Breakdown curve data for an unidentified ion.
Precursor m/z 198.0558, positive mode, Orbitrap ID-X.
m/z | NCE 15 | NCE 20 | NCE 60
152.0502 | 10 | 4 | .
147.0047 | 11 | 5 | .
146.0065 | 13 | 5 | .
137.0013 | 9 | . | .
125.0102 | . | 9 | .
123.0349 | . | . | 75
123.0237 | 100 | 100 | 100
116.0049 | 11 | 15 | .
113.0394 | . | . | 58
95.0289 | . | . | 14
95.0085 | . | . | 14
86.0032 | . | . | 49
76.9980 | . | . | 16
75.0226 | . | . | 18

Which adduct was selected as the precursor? [M+H]+
Propose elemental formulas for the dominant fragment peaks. 123.0237 C7H4FO+, 95.0289 C6H4F+, 75.0226 C6H3+
What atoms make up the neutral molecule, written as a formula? C9H8FNO3
Suggested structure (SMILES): O=C(O)CNC(=O)c1ccccc1F
